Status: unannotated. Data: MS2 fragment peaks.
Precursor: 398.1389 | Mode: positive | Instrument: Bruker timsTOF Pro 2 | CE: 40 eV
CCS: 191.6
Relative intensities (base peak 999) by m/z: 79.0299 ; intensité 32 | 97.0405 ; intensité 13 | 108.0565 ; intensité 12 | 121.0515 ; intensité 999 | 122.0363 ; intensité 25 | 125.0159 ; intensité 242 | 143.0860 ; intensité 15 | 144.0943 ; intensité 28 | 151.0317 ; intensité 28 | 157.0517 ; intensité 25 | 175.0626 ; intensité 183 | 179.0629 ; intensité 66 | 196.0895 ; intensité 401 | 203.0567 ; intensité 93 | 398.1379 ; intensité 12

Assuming [M+H]+, what neutral mass results? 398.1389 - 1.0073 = 397.1316 Da.
Mass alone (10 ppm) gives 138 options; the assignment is C20H20ClN5O2, error +2.7 ppm, RDBE 13.
Main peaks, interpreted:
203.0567 C9H7N4O2+, loss of C11H14ClN
196.0895 C11H15ClN+, loss of C9H6N4O2
179.0629 C11H12Cl+, loss of C9H9N5O2
125.0159 C7H6Cl+, loss of C13H15N5O2; chlorobenzyl
121.0515 C5H5N4+, loss of C15H16ClNO2
79.0299 C4H3N2+, loss of C16H18ClN3O2
Substructures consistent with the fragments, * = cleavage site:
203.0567 *C(=O)CCc1nc(-c2ncccn2)no1
196.0895 *N1CCCC1Cc1ccccc1Cl
179.0629 *CCCC(*)Cc1ccccc1Cl
125.0159 *Cc1ccccc1Cl
Hit: 1-{2-[(2-chlorophenyl)methyl]pyrrolidin-1-yl}-3-[3-(pyrimidin-2-yl)-1,2,4-oxadiazol-5-yl]propan-1-one, C20H20ClN5O2, O=C(CCc1nc(-c2ncccn2)no1)N1CCCC1Cc1ccccc1Cl
